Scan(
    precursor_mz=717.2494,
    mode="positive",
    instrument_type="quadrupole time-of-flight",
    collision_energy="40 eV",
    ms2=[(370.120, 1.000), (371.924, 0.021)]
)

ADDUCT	[2M+Na]+
FORMULA	C17H21N3O3S
RDBE	9
